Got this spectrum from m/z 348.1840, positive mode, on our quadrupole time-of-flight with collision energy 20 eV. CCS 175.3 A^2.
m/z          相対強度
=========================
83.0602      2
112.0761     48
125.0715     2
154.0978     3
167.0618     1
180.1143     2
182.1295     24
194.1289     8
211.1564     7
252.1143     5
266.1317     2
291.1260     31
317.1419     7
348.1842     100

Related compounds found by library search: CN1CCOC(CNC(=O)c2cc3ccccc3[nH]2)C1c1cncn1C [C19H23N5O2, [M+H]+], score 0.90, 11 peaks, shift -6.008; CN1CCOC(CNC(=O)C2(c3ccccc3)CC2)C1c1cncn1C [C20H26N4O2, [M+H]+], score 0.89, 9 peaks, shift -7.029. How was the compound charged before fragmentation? [M+H]+. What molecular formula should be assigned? C17H22FN5O2. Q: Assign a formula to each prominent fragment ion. 317.1419 C16H18FN4O2+; 291.1260 C14H16FN4O2+; 252.1143 C12H15FN3O2+; 194.1289 C10H16N3O+; 112.0761 C6H10NO+. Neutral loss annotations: CH5N (methylamine) to 317.1419. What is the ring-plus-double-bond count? 9. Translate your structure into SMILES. c1ccc(F)c(CC(=O)NCC2OCCN(C)C2c2cncn2C)n1.
